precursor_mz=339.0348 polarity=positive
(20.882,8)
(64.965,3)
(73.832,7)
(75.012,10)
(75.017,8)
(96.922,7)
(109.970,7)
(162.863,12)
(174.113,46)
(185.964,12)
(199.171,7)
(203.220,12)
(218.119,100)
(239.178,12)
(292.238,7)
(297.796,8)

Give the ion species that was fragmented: [M+H]+. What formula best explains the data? C14H15BrN2O3. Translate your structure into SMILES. CC(CC#N)N(C)C(=O)c1cc(Br)c2c(c1)OCCO2. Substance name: 8-bromo-N-(1-cyanopropan-2-yl)-N-methyl-2,3-dihydro-1,4-benzodioxine-6-carboxamide. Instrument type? Bruker timsTOF Pro 2. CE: 20/40/60 eV combined. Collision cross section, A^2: 188.5.
